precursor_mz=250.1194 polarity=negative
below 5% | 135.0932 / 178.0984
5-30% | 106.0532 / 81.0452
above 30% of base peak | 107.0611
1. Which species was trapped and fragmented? [M-H]-
2. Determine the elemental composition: C12H17N3O3
3. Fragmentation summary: 107.0611 C6H7N2-; 106.0532 C6H6N2-; 81.0452 C4H5N2-
4. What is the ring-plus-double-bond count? 6
5. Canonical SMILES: C1(c2nccn2CC)C(C(=O)O)CC(=O)N1CC
6. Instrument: Bruker timsTOF Pro 2
7. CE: 40 eV
8. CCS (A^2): 170.3
